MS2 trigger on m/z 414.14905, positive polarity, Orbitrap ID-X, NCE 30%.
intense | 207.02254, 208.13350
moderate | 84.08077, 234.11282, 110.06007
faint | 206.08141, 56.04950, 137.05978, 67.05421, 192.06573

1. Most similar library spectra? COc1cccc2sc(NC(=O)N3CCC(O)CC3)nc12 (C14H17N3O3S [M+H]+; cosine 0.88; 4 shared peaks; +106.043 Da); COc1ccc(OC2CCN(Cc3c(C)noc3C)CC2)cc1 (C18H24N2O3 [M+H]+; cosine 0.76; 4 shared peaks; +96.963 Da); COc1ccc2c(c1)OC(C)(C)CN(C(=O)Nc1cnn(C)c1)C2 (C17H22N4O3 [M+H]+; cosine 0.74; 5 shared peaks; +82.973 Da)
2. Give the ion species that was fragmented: [M+H]+
3. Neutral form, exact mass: 413.1409
4. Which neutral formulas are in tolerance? C16H18F3N7O3 (-1.3 ppm), C19H17F2N7O2 (+1.4 ppm), C15H22F3N3O7 (+1.9 ppm), C21H23N3O4S (+2.0 ppm), C10H24Cl2F3N9O (-3.7 ppm); 79 CHNOPSFCl formulas within 5 ppm
5. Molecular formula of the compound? C21H23N3O4S
6. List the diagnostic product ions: 84.08077 = tetrahydropyridinium (piperidine type)
7. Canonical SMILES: COc1ccc(OC2CCN(C(=O)Nc3nc4c(OC)cccc4s3)CC2)cc1
8. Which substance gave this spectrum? N-(4-methoxy-1,3-benzothiazol-2-yl)-4-(4-methoxyphenoxy)piperidine-1-carboxamide
